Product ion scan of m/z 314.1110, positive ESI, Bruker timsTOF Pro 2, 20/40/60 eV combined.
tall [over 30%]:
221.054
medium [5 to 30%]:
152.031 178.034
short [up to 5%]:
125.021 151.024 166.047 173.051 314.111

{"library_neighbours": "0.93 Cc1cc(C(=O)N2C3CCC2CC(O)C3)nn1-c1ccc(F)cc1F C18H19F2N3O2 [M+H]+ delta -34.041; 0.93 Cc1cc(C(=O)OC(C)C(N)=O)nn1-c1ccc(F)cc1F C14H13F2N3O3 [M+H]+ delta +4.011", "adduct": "[M+H]+", "formula": "C17H13F2N3O", "fragments": "221.054 C11H7F2N2O+; 178.034 C9H4F2N2+", "smiles": "C#CCN(CC#C)C(=O)c1cc(C)n(-c2ccc(F)cc2F)n1", "name": "1-(2,4-difluorophenyl)-5-methyl-N,N-bis(prop-2-yn-1-yl)-1H-pyrazole-3-carboxamide"}
